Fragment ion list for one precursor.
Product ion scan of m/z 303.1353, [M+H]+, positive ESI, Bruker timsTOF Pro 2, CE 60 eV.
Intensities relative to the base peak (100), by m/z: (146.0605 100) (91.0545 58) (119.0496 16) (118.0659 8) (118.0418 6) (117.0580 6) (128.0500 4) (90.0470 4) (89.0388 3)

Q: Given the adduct [M+H]+, what is the neutral mass? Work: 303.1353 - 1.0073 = 302.1280 Da.
10 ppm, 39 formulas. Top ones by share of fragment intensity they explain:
C9H18N8O2S +2.3 ppm, 98%
C14H15FN6O -3.7 ppm, 100%
C16H18N2O4 +4.5 ppm, 100%
C16H19ClN4 -6.0 ppm, 100%
C16H18N2O4 and C16H19ClN4 explain the fragments about equally well. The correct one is C16H18N2O4 (+4.5 ppm, RDBE 9).
Fragment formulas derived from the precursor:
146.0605 C9H8NO+, loss of C7H11NO3
119.0496 C8H7O+, loss of C8H12N2O3
118.0659 C8H8N+, loss of C8H11NO4
118.0418 C8H6O+, loss of C8H13N2O3
91.0545 C7H7+, loss of C9H12N2O4; benzyl/tropylium
Pieces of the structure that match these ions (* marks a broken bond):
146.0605 *CN1Cc2ccccc2C1=O
119.0496 *Cc1ccccc1C(*)=O
118.0418 *Cc1ccccc1C(*)=O
91.0545 *Cc1ccccc1*
Everything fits 2-{1-[2-(1-oxo-2,3-dihydro-1H-isoindol-2-yl)acetyl]pyrrolidin-2-yl}acetic acid, C16H18N2O4, SMILES O=C(O)CC1CCCN1C(=O)CN1Cc2ccccc2C1=O.
